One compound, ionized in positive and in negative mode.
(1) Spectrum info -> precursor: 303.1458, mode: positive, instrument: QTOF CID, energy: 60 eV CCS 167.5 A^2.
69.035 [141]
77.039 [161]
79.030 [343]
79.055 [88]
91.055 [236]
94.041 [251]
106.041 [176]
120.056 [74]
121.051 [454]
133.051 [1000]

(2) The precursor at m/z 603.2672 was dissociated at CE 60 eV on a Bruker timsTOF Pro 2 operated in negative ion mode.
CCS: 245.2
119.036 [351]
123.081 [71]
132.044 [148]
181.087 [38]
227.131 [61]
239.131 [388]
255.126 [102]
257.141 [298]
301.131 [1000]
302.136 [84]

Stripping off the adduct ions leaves 302.1385 from 303.1458 as [M+H]+, 302.1372 from 603.2672 as [2M-H]-.
Formula: C15H18N4O3
Fragments: from the [M+H]+ precursor, 133.051 C6H5N4+, 121.051 C5H5N4+, 94.041 C4H4N3+, 91.055 C7H7+, 79.030 C4H3N2+
Smiles: N#Cc1cncnc1N1CCC(C2CCC(C(=O)O)O2)CC1
Name: (2R,5S)-5-[1-(5-cyanopyrimidin-4-yl)piperidin-4-yl]oxolane-2-carboxylic acid
